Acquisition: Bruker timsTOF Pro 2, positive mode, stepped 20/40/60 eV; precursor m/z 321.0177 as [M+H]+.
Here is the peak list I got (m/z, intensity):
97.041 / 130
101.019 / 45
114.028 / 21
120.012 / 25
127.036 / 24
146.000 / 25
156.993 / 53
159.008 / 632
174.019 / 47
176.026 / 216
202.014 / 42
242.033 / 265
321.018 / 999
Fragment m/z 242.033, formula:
C10H8F2N2OS+
Candidate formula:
C11H10F2N2O3S2
Total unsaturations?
7
Which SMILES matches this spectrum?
o1nc(CS(C)(=O)=O)nc1CSc1ccc(F)c(F)c1
